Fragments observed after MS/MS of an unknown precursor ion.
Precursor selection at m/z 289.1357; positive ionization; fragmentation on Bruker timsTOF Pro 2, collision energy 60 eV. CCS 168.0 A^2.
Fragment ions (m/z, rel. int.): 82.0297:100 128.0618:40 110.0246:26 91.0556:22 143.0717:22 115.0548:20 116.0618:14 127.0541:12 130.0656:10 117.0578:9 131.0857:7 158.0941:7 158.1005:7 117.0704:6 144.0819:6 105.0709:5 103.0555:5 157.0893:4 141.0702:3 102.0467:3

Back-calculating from [M+H]+, 289.1357 - 1.0073 yields a neutral mass of 288.1284 Da.
Formula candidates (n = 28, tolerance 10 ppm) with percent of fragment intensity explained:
C16H17FN2O2 +3.5 ppm, 96%
C16H20N2OS -4.2 ppm, 90%
C19H16N2O +7.5 ppm, 88%
C9H14F2N8O +8.9 ppm, 92%
m/z 110.0246 is explained by C16H17FN2O2 as C5H4NO2+; no subformula of C9H14F2N8O matches it.
Of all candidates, C16H17FN2O2 explains the product ions best (+3.5 ppm, RDBE 9).
Fragment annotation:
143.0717 C10H9N+, loss of C6H9FNO2
131.0857 C10H11+, loss of C6H7FN2O2
130.0656 C9H8N+, loss of C7H10FNO2
128.0618 C10H8+, loss of C6H10FN2O2
127.0541 C10H7+, loss of C6H11FN2O2
116.0618 C9H8+, loss of C7H10FN2O2
110.0246 C5H4NO2+, loss of C11H14FN
Proposed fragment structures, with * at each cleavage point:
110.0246 *C(=O)c1cc(C)no1
Verdict: Cc1cc(C(=O)N2CCC(F)(c3ccccc3C)C2)on1 (formula C16H17FN2O2).
Stereo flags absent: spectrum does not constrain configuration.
